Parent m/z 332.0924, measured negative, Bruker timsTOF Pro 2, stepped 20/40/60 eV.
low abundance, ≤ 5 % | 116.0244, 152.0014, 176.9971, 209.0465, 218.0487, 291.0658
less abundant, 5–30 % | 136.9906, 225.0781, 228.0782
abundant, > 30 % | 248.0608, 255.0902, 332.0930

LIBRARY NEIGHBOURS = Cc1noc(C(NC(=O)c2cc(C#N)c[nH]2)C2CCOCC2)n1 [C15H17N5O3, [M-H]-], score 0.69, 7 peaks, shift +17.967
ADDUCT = [M-H]-
CANDIDATE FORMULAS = C15H16ClN5O2 (+1.3 ppm), C9H17F2N3O8 (+3.9 ppm), C11H14F3N7S (+4.0 ppm), C14H21FNO3PS (+9.9 ppm); 74 CHNOPSFCl formulas within 10 ppm
FORMULA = C15H16ClN5O2
FRAGMENTS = 255.0902 C13H11N4O2-; 248.0608 C12H11ClN3O-; 225.0781 C12H9N4O-; 152.0014 C6H3ClN3-; 136.9906 C6H2ClN2-
SMILES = Cc1noc(C(Nc2ncc(C#N)cc2Cl)C2CCOCC2)n1
